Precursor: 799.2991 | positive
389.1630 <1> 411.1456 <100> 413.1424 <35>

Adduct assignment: [2M+Na]+
Exact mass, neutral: 388.1554
Determine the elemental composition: C21H25ClN2O3
Which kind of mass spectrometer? Bruker timsTOF Pro 2
Collision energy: stepped 20/40/60 eV
CCS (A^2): 264.5
